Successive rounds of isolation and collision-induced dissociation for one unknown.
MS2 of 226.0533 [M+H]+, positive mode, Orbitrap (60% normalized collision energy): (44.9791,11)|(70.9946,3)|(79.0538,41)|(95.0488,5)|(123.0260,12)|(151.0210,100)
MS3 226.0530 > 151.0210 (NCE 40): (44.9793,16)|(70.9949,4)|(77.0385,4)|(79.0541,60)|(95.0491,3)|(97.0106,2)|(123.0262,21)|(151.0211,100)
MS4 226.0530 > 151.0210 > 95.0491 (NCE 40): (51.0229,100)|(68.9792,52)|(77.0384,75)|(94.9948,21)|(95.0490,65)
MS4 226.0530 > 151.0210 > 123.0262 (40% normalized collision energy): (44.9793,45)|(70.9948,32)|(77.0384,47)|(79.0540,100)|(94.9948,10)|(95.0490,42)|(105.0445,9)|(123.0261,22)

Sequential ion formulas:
C10H12NO3S+ -(C2H5NO2)-> C8H7OS+ -(C2S)-> C6H7O+
C10H12NO3S+ -(C2H5NO2)-> C8H7OS+ -(CO)-> C7H7S+
Formula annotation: C10H11NO3S
Elucidated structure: O=C(O)CNC(=O)c1cc2c(s1)CCC2
